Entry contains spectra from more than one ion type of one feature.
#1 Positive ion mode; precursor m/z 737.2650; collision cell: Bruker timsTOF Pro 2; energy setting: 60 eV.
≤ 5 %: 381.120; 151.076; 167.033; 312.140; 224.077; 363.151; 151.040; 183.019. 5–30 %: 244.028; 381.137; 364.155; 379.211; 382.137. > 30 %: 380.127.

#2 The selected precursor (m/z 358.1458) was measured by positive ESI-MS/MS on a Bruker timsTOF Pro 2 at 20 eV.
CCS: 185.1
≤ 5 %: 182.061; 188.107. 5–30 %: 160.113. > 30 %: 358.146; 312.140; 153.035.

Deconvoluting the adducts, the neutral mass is 357.1379 from 737.2650 as [2M+Na]+, 357.1385 from 358.1458 as [M+H]+.
formula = C20H20FNO4
fragments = from the [M+H]+ precursor, 312.140 C19H19FNO2+; 153.035 C8H6FO2+
smiles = COc1cccc(C(=O)N2CCC(C(=O)O)(c3ccccc3)CC2)c1F
